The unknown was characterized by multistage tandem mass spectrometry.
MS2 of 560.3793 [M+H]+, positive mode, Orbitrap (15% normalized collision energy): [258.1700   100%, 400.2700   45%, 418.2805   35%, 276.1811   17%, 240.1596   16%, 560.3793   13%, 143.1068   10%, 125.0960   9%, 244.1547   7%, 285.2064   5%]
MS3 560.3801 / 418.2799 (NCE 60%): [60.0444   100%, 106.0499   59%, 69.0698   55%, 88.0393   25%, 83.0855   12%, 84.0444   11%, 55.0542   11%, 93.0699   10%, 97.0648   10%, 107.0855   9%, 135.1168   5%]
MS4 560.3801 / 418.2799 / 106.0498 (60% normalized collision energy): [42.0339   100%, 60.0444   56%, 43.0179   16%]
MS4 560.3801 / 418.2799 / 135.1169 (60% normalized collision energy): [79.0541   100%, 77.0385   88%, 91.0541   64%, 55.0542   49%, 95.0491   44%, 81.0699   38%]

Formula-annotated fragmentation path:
C29H54NO9+, minus C8H14O2 gives C21H40NO7+, minus C18H32O4 gives C3H8NO3+
C29H54NO9+, minus C8H14O2 gives C21H40NO7+, minus C11H25NO7 gives C10H15+
Formula: C29H53NO9
Class: Organic acids and derivatives > Carboxylic acids and derivatives > Amino acids, peptides, and analogues
Smiles: CC(C)CCCCC(CC(=O)NC(CO)C(=O)O)OC(=O)CC(CCC(C)C)OC(=O)CC(O)CCC(C)C
Name: 3-hydroxy-2-[3-[3-(3-hydroxy-6-methylheptanoyl)oxy-6-methylheptanoyl]oxy-8-methylnonanoyl]amino]propanoic acid
